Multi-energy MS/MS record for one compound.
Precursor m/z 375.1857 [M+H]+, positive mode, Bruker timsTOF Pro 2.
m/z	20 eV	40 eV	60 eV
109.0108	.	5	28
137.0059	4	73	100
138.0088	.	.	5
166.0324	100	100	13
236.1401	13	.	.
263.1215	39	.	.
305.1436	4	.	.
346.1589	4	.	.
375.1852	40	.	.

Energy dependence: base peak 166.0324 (C8H8NOS+) at low CE -> 137.0059 (C7H5OS+) at high CE.
Formula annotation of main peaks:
263.1215 C14H19N2OS+; 236.1401 C12H18N3O2+; 166.0324 C8H8NOS+; 137.0059 C7H5OS+; 109.0108 C6H5S+
Give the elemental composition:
C19H26N4O2S
Proposed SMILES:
CC(C)c1nc(C2CCCCCN2C(=O)c2cc3c(s2)CCNC3)no1
